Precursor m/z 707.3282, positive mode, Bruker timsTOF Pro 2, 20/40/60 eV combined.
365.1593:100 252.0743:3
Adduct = [2M+Na]+
Formula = C18H22N4O3
Smiles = O=C(NCC1CCN1C1CCOCC1)c1nnc(-c2ccccc2)o1
Name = N-{[1-(oxan-4-yl)azetidin-2-yl]methyl}-5-phenyl-1,3,4-oxadiazole-2-carboxamide
